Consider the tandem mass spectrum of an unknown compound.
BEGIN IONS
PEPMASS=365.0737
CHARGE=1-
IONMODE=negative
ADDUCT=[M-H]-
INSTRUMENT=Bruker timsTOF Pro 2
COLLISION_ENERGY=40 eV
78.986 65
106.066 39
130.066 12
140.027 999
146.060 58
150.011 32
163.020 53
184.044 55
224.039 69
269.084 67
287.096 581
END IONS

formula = C17H19ClN2O3S
smiles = Cc1ccc(N(CC(=O)Nc2ccc(Cl)cc2C)S(C)(=O)=O)cc1
